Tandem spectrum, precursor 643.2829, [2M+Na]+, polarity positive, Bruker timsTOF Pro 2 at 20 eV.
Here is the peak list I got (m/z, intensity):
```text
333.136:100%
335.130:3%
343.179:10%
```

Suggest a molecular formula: C14H22N4O2S
